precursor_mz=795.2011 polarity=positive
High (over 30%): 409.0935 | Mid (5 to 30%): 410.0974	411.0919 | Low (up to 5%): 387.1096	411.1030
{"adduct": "[2M+Na]+", "formula": "C18H18N4O4S", "instrument": "Bruker timsTOF Pro 2", "collision_energy": "stepped 20/40/60 eV", "ccs": "277.4"}
